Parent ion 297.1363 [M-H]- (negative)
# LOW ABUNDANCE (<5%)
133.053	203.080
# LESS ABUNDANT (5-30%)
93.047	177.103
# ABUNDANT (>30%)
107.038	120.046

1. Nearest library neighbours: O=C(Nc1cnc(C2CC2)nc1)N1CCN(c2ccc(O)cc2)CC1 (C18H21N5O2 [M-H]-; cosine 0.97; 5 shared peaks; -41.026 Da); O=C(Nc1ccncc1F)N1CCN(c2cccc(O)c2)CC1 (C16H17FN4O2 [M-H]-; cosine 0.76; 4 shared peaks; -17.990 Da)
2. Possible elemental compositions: C16H18N4O2 (+2.0 ppm), C16H26OS2 (+3.6 ppm), C12H24ClFN2O3 (-8.0 ppm); 28 CHNOPSFCl formulas within 10 ppm
3. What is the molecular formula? C16H18N4O2
4. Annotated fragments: 177.103 C10H13N2O-; 120.046 C7H6NO-; 93.047 C5H5N2-
5. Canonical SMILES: O=C(Nc1ccncc1)N1CCN(c2ccc(O)cc2)CC1
6. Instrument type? Bruker timsTOF Pro 2
7. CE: 40 eV
8. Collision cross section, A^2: 178.4
